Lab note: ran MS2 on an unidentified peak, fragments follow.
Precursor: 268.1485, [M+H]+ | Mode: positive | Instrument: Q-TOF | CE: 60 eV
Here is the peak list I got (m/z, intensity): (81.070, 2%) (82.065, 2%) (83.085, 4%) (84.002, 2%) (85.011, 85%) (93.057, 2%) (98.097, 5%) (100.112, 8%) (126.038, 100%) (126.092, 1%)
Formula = C13H21N3OS
Smiles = Cc1nc(C(C)NC(=O)N2CCCCCC2)cs1
